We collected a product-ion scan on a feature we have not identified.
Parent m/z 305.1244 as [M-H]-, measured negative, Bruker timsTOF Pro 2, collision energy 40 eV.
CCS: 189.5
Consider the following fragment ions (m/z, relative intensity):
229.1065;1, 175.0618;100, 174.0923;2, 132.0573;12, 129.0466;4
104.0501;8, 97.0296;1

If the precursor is [M-H]-, then M = 305.1244 + 1.0073 = 306.1317 Da.
Formula: C14H18N4O4, -3.7 ppm, RDBE 8 (one of 31 candidates at 10 ppm).
Consistent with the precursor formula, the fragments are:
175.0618 C8H7N4O-, loss of C6H10O3
132.0573 C7H6N3-, loss of C7H11NO4
Structure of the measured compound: 4-methoxy-3-methyl-3-[(1-methyl-1H-1,2,3-benzotriazol-5-yl)formamido]butanoic acid, C14H18N4O4, COCC(C)(CC(=O)O)NC(=O)c1ccc2c(c1)nnn2C.
